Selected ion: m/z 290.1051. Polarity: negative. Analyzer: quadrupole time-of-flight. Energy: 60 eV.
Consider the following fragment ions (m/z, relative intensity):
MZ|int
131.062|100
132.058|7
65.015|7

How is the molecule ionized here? [M-H]-
Determine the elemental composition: C16H13N5O
What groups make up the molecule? amide; nitrile; benzene ring; pyrazole; pyrimidine
Resolved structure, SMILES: Cc1ccn2ncc(C(=O)Nc3cc(C#N)ccc3C)c2n1
